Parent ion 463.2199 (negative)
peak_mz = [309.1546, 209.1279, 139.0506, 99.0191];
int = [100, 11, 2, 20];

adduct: [M+HCOO]-
neutral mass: 418.2216
candidate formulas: C21H30N4O5 (+0.2 ppm), C12H32F2N10S2 (-0.9 ppm), C15H31N8O4P (+2.7 ppm), C16H31ClF4N6 (-4.3 ppm); 49 CHNOPSFCl formulas within 5 ppm
formula: C21H30N4O5
precursor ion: C22H31N4O7-
smiles: C(N)(=O)CNC(=O)C(CC(C)C)NC(=O)C1CCCN1C(=O)OCc1ccccc1
name: Z-Pro-leu-gly-NH2
instrument: Orbitrap ID-X
collision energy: NCE 20
